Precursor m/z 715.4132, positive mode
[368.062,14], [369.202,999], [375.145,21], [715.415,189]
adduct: [2M+Na]+
formula: C17H26N6O2
instrument: Bruker timsTOF Pro 2
collision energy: 20 eV
ccs: 265.3
